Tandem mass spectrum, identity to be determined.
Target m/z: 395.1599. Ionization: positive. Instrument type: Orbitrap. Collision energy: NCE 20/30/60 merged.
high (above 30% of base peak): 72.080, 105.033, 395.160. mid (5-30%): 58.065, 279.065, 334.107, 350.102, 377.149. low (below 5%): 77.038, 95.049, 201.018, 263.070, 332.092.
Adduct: [M+H]+
Neutral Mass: 394.1529
Precursor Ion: C22H23N2O5+
Fragments: 279.065 C17H11O4+; 105.033 C7H5O+; 72.080 C4H10N+
Diagnostic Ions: 77.038 = phenyl, 58.065 = dimethyliminium
Formula: C22H22N2O5
Rdbe: 13
Groups: lactam, ketone, tertiary amine, benzene ring
Smiles: CN(C)CCN1C(=O)C(=O)C(=C(O)c2ccccc2)C1c1ccc2c(c1)OCO2
